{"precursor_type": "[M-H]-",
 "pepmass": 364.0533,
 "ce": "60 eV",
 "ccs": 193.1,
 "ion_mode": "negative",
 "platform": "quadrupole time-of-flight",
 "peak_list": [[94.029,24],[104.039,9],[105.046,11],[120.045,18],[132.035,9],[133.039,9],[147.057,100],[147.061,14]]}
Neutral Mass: 365.0601
Precursor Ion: C16H15ClN3O3S-
Fragments: 147.057 C8H7N2O-, 133.039 C7H5N2O-, 120.045 C7H6NO-, 105.046 C6H5N2-, 104.039 C6H4N2-
Formula: C16H16ClN3O3S
Rdbe: 10
Groups: amide, benzene ring, thiophene, aryl chloride
Smiles: CC(=O)Nc1ccc(NC(=O)C(=O)NC(C)c2cccs2)cc1Cl
